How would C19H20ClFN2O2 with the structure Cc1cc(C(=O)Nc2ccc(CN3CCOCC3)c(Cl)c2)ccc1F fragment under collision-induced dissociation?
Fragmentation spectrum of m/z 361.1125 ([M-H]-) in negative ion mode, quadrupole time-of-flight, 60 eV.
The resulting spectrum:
108.0408	3
109.0457	24	C7H6F-
131.0351	3
164.9962	5
166.0022	5
239.0737	11
275.0529	100
289.0546	6	C15H11ClFN2O-
